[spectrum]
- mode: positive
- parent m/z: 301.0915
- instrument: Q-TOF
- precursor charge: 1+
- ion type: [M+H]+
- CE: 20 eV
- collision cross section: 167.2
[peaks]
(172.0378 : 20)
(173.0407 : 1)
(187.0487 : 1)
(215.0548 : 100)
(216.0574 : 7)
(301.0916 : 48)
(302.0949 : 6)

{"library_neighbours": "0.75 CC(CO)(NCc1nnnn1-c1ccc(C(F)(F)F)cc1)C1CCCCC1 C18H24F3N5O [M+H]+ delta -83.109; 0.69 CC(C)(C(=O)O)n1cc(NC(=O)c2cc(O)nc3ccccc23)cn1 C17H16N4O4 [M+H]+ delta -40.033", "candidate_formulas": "C12H11F3N4O2 (+2.7 ppm), C14H20O3S2 (-3.9 ppm), C11H13FN4O5 (-9.2 ppm); 47 CHNOPSFCl formulas within 10 ppm", "formula": "C12H11F3N4O2", "smiles": "CCC(C(=O)O)n1nnc(-c2cccc(C(F)(F)F)c2)n1"}
